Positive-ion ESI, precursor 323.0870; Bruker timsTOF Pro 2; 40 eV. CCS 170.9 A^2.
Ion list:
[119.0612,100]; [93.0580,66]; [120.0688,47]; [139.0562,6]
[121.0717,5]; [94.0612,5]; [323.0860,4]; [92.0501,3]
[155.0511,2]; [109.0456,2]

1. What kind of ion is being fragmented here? [M+H]+
2. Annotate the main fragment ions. 139.0562 C8H8FO+, 120.0688 C7H8N2+
3. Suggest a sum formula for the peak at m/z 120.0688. C7H8N2+
4. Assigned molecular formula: C15H15FN2O3S
5. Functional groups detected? methoxy, aniline nitrogen, sulfonamide, benzene ring, pyridine, aryl fluoride
6. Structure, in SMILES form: COc1ccc(S(=O)(=O)N2CCc3cnccc32)c(C)c1F
7. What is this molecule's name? 1-(3-fluoro-4-methoxy-2-methylbenzenesulfonyl)-1H,2H,3H-pyrrolo[3,2-c]pyridine
